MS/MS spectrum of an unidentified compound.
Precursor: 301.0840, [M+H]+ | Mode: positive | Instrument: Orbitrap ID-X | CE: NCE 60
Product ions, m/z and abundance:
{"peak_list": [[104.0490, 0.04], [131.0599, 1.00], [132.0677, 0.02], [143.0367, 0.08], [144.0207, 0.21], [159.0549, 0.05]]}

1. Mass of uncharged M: 300.0778
2. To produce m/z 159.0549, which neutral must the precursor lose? C6H7ClN2
3. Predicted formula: C15H13ClN4O
4. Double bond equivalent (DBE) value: 11
5. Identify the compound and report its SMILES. O=C(Cc1c[nH]c2ncccc12)NCc1cc(Cl)ccn1
